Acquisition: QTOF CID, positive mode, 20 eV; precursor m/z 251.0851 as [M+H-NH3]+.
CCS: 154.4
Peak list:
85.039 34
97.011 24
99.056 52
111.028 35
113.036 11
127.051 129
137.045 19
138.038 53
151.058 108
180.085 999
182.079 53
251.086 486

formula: C12H17N3O2S
precursor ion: C12H15N2O2S+
groups: amide, imide, tertiary amine, urea, pyrrolidine, thiophene
smiles: O=C(CN1CC(c2ccsc2)CC1C)NC(N)=O
